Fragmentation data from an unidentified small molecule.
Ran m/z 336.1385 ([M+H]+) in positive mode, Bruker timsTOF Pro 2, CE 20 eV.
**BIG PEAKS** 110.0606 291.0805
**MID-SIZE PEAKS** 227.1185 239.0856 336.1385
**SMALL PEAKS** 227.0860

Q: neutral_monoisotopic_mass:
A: 335.1304
Q: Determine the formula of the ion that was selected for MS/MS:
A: C16H22N3O3S+
Q: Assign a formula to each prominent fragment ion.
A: 291.0805 C14H15N2O3S+; 227.1185 C14H15N2O+; 110.0606 C6H8NO+
Q: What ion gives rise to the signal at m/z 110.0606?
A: C6H8NO+
Q: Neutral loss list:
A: C2H7N (dimethylamine or ethylamine) to 291.0805
Q: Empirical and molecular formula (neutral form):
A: C16H21N3O3S
Q: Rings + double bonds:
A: 8
Q: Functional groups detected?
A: aniline nitrogen, sulfonamide, benzene ring
Q: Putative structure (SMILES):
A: CCNS(=O)(=O)c1ccc2c(c1)N(Cc1nc(C)c(C)o1)CC2
Q: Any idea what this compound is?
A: 1-[(4,5-dimethyl-1,3-oxazol-2-yl)methyl]-N-ethyl-2,3-dihydro-1H-indole-6-sulfonamide
